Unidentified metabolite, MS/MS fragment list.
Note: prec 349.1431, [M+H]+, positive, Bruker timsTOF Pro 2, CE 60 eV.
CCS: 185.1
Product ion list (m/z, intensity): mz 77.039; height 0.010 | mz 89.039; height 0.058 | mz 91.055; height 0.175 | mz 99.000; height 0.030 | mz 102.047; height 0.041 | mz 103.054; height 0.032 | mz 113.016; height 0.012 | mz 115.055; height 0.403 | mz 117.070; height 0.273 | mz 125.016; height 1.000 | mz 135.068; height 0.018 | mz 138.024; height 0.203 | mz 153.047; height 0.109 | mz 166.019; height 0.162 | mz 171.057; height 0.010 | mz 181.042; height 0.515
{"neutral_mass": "348.1353", "precursor_ion": "C17H22ClN4O2+", "fragments": "181.042 C10H10ClO+, 125.016 C7H6Cl+, 115.055 C9H7+", "formula": "C17H21ClN4O2", "rdbe": "9", "groups": "amide, methoxy, benzene ring, pyrrolidine, aryl chloride", "smiles": "C1C(OC)CN(C(=O)c2ccc(C(C)C)c(Cl)c2)C1c1ncn[nH]1"}
